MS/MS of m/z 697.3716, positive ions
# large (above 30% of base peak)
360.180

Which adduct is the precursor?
[2M+Na]+
Which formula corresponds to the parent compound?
C19H23N5O
Identify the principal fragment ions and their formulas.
360.180 C19H23N5NaO+
MS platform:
Bruker timsTOF Pro 2
Energy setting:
20 eV
Collision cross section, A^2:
271.9
